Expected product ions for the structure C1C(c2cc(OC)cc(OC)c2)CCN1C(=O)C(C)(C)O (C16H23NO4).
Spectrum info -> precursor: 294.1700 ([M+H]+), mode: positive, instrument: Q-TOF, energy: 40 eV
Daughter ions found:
69.0334 (9, C4H5O+), 70.0656 (14, C4H8N+), 96.0812 (6, C6H10N+), 121.0651 (19, C8H9O+), 137.0608 (13, C8H9O2+), 144.0572 (6, C10H8O+), 149.0607 (7, C9H9O2+), 151.0760 (13, C9H11O2+), 159.0819 (12, C11H11O+), 160.0885 (28, C11H12O+), 161.0601 (11, C10H9O2+), 163.0768 (8, C10H11O2+), 174.0691 (6, C11H10O2+), 176.0840 (32, C11H12O2+), 179.1072 (10, C11H15O2+), 189.0913 (14, C12H13O2+), 191.1073 (83, C12H15O2+), 206.1191 (16, C12H16NO2+), 233.1424 (9, C14H19NO2+), 248.1651 (100, C15H22NO2+)
CCS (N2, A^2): 172.7
